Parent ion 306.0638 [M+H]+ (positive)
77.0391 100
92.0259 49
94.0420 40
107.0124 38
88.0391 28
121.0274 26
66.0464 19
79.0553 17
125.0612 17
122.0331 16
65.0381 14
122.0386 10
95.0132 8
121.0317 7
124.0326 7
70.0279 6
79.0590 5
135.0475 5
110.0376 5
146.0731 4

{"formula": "C11H15NO7S", "precursor_ion": "C11H16NO7S+", "diagnostic_ions": "77.0391 = phenyl", "smiles": "COc1ccc(S(=O)(=O)NC(CO)C(=O)O)cc1OC", "name": "2-(3,4-dimethoxybenzenesulfonamido)-3-hydroxypropanoic acid", "instrument": "Bruker timsTOF Pro 2", "collision_energy": "60 eV", "ccs": "172.4"}
